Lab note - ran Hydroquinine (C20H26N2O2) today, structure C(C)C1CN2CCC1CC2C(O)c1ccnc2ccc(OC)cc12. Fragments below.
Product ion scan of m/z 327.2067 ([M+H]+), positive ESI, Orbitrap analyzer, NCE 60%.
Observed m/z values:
55.0539 999 C4H7+
67.0539 96 C5H7+
82.0647 133 C5H8N+
83.0851 93 C6H11+
84.0804 103 C5H10N+
108.0805 92 C7H10N+
110.0961 198 C7H12N+
160.0755 395 C10H10NO+
172.0757 490 C11H10NO+
173.0836 104 C11H11NO+
184.0757 209 C12H10NO+
186.0914 330 C12H12NO+
198.0914 195 C13H12NO+
227.1181 89 C14H15N2O+
251.1184 108 C16H15N2O+
